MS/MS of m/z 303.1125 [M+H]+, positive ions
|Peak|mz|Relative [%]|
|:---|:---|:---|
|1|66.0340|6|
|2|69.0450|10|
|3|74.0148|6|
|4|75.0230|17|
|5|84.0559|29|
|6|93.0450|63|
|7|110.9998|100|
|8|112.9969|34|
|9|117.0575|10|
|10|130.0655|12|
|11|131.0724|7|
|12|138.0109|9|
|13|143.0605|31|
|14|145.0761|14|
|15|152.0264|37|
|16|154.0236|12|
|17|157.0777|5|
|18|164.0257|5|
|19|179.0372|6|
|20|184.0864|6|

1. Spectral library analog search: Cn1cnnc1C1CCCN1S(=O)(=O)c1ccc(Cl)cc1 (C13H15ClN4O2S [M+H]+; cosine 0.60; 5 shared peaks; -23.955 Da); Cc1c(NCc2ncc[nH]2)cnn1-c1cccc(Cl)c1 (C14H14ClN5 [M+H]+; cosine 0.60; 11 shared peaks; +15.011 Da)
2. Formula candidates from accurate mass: C11H24ClO5P (+0.8 ppm), C14H15ClN6 (+1.8 ppm), C9H20F2N4OS2 (+1.9 ppm), C9H23N2O5PS (-4.3 ppm), C18H19ClO2 (-7.1 ppm); 50 CHNOPSFCl formulas within 10 ppm
3. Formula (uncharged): C14H15ClN6
4. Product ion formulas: 143.0605 C9H7N2+, 110.9998 C6H4Cl+, 93.0450 C5H5N2+, 84.0559 C3H6N3+, 75.0230 C6H3+
5. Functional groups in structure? benzene ring, pyrazole, aryl chloride
6. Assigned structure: Cc1c(NCc2ncnn2C)cnn1-c1cccc(Cl)c1
7. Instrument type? Bruker timsTOF Pro 2
8. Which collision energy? 60 eV
9. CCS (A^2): 174.3
